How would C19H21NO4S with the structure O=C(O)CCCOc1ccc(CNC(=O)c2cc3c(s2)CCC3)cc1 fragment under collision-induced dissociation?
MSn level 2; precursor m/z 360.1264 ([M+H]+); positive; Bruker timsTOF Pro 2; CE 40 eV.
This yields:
{"peak_list": [[77.039,4,"C6H5+"],[87.044,12,"C4H7O2+"],[107.050,100,"C7H7O+"],[135.045,6,"C8H7O2+"],[151.022,25,"C8H7OS+"]]}
CCS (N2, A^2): 187.8
